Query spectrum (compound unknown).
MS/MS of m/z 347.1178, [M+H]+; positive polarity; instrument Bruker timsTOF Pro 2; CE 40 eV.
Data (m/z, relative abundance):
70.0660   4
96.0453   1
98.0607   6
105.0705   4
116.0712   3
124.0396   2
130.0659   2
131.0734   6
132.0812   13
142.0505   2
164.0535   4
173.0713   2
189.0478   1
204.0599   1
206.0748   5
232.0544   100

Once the [M+H]+ adduct is accounted for, M = 347.1178 - 1.0073 = 346.1105 Da.
formula_candidates=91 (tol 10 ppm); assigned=C16H18N4O3S; error=+1.6 ppm; rdbe=10
Assign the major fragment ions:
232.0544 C11H10N3OS+, loss of C5H9NO2
206.0748 C10H12N3S+, loss of C6H7NO3
105.0705 C8H9+, loss of C8H10N4O3S
98.0607 C5H8NO+, loss of C11H11N3O2S
70.0660 C4H8N+, loss of C12H11N3O3S; pyrrolinium (proline/pyrrolidine immonium)
Candidate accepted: c1c(C)cc(C)cc1-c1nnc(NC(=O)N2CCC(C(=O)O)C2)s1, C16H18N4O3S.
